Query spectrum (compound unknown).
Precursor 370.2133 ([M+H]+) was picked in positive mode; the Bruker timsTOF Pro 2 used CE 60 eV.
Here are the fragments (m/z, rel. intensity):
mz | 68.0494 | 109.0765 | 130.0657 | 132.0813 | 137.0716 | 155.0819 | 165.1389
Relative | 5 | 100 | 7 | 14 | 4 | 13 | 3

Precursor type [M+H]+; M(neutral) = 370.2133 - 1.0073 = 369.2060 Da.
How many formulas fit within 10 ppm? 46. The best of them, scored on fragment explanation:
C18H28FN3O4 -1.0 ppm, 100%
C21H27N3O3 +2.1 ppm, 100%
C15H28N7O2P +4.9 ppm, 100%
Parsimony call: C21H27N3O3 (+2.1 ppm, RDBE 10) beats C18H28FN3O4, which covers the fragments equally but needs more heteroatom kinds.
Interpreting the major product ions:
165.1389 C10H17N2+, loss of C11H11NO3
137.0716 C7H9N2O+, loss of C14H19NO2
132.0813 C9H10N+, loss of C12H18N2O3
130.0657 C9H8N+, loss of C12H20N2O3
109.0765 C6H9N2+, loss of C15H19NO3
Structural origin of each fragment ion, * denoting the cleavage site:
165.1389 *Cc1c(C)nn(CC(C)C)c1C
137.0716 *C(=O)Cc1c(C)nn(*)c1C
132.0813 *C1Cc2ccccc2CN1*
130.0657 *C1Cc2ccccc2CN1*
The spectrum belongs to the C21H27N3O3 compound Cc1nn(CC(C)C)c(C)c1CC(=O)N1Cc2ccccc2CC1C(=O)O.
Can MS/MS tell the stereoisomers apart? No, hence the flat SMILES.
